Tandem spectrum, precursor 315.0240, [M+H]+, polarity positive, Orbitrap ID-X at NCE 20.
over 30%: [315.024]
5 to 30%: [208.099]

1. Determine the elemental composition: C14H11BrN4
2. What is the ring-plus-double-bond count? 11
3. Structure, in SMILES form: Nc1c(-c2ccc(Br)cc2)nnn1-c1ccccc1
